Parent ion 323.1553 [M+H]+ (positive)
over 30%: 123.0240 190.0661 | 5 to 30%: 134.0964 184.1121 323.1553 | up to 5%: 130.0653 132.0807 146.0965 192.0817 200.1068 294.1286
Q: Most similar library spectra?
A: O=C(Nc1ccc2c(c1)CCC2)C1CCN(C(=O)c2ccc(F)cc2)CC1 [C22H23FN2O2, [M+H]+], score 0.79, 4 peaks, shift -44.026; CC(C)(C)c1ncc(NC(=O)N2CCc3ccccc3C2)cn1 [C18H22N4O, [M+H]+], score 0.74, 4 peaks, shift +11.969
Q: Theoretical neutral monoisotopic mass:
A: 322.1481
Q: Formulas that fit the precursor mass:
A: C20H19FN2O (-0.4 ppm), C12H21ClF2N6 (-1.3 ppm), C22H23Cl (-2.5 ppm), C9H22ClF3N6O (-4.8 ppm); 19 CHNOPSFCl formulas within 5 ppm
Q: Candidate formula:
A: C20H19FN2O
Q: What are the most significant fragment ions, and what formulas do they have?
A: 190.0661 C11H9FNO+, 184.1121 C13H14N+, 134.0964 C9H12N+, 132.0807 C9H10N+, 123.0240 C7H4FO+
Q: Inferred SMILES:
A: O=C(NCC#CCN1CCc2ccccc2C1)c1cccc(F)c1
Q: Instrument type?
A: Orbitrap ID-X
Q: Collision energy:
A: NCE 30
